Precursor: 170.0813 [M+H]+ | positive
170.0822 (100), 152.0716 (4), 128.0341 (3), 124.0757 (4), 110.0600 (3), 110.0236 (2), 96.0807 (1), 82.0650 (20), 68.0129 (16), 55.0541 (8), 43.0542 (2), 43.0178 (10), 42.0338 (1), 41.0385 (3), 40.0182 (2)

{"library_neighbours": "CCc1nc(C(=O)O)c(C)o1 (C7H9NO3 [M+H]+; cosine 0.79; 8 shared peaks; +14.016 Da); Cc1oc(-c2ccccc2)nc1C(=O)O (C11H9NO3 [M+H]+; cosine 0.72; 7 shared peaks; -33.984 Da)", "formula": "C8H11NO3", "smiles": "Cc1oc(C(C)C)nc1C(=O)O", "name": "2-isopropyl-5-methyloxazole-4-carboxylic acid", "instrument": "Orbitrap ID-X, MSn scans merged into one pseudo-MS2", "collision_energy": "stepped or merged NCE 15/20/40/45/60"}
